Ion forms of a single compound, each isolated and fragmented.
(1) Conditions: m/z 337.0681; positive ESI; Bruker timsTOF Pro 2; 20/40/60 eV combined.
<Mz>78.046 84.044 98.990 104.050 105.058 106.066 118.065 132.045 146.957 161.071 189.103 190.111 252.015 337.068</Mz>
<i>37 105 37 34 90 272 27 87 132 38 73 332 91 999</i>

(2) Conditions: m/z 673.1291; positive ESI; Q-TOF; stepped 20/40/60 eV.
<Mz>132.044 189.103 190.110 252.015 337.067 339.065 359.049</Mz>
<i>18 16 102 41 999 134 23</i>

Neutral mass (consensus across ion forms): 336.0608 from 337.0681 as [M+H]+; 336.0609 from 673.1291 as [2M+H]+
{"formula": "C15H16N2O3S2", "fragments": "from the [M+H]+ precursor, 252.015 C11H10NO2S2+, 190.111 C11H14N2O+, 146.957 C4H3O2S2+, 106.066 C7H8N+, 84.044 C4H6NO+", "smiles": "O=C(Cc1ccc(NS(=O)(=O)c2cccs2)cc1)N1CCC1"}
